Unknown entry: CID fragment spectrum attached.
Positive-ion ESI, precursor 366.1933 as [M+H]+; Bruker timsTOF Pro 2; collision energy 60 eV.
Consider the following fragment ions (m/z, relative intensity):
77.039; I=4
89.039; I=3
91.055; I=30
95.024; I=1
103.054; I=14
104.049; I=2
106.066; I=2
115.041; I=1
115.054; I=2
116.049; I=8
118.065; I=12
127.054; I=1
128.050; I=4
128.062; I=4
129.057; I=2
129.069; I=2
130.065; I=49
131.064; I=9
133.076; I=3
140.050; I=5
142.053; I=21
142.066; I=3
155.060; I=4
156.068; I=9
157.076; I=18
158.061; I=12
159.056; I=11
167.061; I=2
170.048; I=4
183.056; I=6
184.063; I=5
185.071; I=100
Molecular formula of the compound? C20H23N5O2
What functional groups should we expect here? amide, tertiary amine, benzene ring, piperazine, pyrazole
Title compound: 1-[(5-methyl-1,2-oxazol-3-yl)methyl]-4-[1-(2-methylphenyl)-1H-pyrazole-4-carbonyl]piperazine
Compound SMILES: Cc1cc(CN2CCN(C(=O)c3cnn(-c4ccccc4C)c3)CC2)no1
